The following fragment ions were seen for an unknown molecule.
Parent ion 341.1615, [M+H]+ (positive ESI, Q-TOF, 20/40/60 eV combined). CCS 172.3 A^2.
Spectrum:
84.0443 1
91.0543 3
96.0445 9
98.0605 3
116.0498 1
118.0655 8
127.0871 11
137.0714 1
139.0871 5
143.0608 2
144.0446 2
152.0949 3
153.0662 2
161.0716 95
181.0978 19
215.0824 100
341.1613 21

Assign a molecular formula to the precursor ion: C18H21N4O3+. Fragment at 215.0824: C12H11N2O2+. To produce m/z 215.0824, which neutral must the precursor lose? C6H10N2O. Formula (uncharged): C18H20N4O3. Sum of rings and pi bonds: 11. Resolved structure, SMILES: Cc1cc(CN(C)C(=O)CCn2cnc3c(C)cccc3c2=O)no1.
